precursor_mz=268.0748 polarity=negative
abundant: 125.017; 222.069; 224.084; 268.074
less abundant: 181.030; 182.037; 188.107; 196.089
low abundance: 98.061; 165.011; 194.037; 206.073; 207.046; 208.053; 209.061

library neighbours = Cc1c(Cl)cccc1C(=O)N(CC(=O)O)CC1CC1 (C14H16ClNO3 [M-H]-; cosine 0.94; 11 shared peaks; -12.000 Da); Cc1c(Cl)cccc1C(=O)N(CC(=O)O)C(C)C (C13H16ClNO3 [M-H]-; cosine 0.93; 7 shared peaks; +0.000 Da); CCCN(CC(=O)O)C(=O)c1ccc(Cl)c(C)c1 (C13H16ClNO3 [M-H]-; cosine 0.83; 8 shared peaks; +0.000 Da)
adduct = [M-H]-
neutral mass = 269.0819
candidate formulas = C13H16ClNO3 (+0.8 ppm), C8H17Cl2N5O (+3.9 ppm), C11H15ClF3NO (+9.8 ppm); 24 CHNOPSFCl formulas within 10 ppm
formula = C13H16ClNO3
fragments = 224.084 C12H15ClNO-, 222.069 C12H13ClNO-, 196.089 C11H15ClN-, 188.107 C12H14NO-, 125.017 C7H6Cl-
neutral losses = CO2 (carbon dioxide) to 224.084; CH2O2 (formic acid (or H2O + CO)) to 222.069
rdbe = 6
groups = carboxylic acid; amide; benzene ring; aryl chloride
smiles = CCC(C(=O)O)N(C)C(=O)c1cccc(Cl)c1C
name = 2-[1-(3-chloro-2-methylphenyl)-N-methylformamido]butanoic acid
instrument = Bruker timsTOF Pro 2
collision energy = 20 eV
ccs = 161.7
